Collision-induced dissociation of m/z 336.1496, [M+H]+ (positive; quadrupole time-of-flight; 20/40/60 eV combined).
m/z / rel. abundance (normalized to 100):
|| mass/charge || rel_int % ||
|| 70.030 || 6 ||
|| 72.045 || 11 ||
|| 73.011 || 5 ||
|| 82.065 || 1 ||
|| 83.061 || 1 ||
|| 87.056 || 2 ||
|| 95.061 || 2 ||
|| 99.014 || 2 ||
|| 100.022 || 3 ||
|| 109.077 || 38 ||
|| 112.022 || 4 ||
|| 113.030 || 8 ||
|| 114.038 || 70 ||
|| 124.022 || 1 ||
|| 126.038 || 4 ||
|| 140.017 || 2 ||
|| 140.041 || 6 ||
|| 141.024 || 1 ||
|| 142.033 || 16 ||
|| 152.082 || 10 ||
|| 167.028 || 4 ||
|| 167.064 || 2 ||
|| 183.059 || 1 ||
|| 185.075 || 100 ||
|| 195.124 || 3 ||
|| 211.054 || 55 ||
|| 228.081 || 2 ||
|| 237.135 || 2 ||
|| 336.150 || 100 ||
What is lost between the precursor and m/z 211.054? C6H11N3. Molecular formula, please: C15H21N5O2S. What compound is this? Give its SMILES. C1(c2nc(C)cs2)CN(C(=O)NCCc2ccnn2C)CCO1. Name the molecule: 2-(4-methyl-1,3-thiazol-2-yl)-N-[2-(1-methyl-1H-pyrazol-5-yl)ethyl]morpholine-4-carboxamide.
